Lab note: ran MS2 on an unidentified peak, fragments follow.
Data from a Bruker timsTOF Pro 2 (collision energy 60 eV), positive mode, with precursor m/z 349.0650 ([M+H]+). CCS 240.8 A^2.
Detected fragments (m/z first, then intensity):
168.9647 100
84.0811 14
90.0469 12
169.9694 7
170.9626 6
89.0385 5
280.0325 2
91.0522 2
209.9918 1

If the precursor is [M+H]+, then M = 349.0650 - 1.0073 = 348.0577 Da.
The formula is C15H17BrN4O (-2.4 ppm, RDBE 9).
Fragment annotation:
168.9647 C7H6Br+, loss of C8H12N4O
90.0469 C7H6+, loss of C8H12BrN4O
89.0385 C7H5+, loss of C8H13BrN4O
84.0811 C5H10N+, loss of C10H8BrN3O
Rough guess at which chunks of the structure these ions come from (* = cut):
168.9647 *Cc1ccccc1Br
90.0469 *Cc1ccccc1*
89.0385 *Cc1ccccc1*
84.0811 *CC1CCCN1*
Output: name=2-(2-bromophenyl)-1-[(2S)-2-[(1H-1,2,3-triazol-1-yl)methyl]pyrrolidin-1-yl]ethan-1-one; formula=C15H17BrN4O; smiles=O=C(Cc1ccccc1Br)N1CCCC1Cn1ccnn1
